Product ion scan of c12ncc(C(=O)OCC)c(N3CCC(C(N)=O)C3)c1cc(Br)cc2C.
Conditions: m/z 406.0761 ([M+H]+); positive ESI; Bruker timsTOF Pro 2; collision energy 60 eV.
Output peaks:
143.074   35%
169.077   36%
170.085   60%
221.992   26% [C10H9BrN+]
237.002   22%
249.003   100% [C11H10BrN2+]
334.056   27% [C15H17BrN3O+]
CCS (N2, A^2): 188.0
